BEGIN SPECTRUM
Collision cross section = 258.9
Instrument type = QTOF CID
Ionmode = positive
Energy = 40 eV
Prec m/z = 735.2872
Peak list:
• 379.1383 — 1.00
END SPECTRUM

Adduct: [2M+Na]+. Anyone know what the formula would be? C18H20N4O4.
